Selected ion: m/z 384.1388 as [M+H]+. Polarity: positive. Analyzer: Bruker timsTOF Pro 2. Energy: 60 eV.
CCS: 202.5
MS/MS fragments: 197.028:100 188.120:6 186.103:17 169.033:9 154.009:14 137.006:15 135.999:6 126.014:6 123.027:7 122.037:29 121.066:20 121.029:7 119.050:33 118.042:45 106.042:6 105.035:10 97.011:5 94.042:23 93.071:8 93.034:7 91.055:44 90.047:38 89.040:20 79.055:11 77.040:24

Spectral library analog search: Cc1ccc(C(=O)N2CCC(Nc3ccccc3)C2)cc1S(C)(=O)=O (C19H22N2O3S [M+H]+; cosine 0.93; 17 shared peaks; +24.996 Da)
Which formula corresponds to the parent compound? C20H21N3O3S
Which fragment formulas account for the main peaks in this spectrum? 197.028 C9H9O3S+, 91.055 C7H7+, 90.047 C7H6+
Are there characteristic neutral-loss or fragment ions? 105.035 = benzoyl; 77.040 = phenyl
Which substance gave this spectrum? 3-methanesulfonyl-4-methyl-N-[1-methyl-3-(2-methylphenyl)-1H-pyrazol-5-yl]benzamide
SMILES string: Cc1ccccc1-c1cc(NC(=O)c2ccc(C)c(S(C)(=O)=O)c2)n(C)n1
